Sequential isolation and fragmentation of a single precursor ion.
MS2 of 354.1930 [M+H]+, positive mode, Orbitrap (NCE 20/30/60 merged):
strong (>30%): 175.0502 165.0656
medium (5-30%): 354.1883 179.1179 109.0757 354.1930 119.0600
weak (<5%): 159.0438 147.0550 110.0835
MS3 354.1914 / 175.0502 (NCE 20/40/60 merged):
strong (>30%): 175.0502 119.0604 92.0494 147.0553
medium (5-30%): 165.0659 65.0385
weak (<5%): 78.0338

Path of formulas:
C19H24N5O2+, minus C10H17N3 gives C9H7N2O2+
{"formula": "C19H23N5O2", "smiles": "CCn1cc(C2CCN(C(=O)c3ccc4[nH]c(=O)n(C)c4c3)CC2)cn1"}
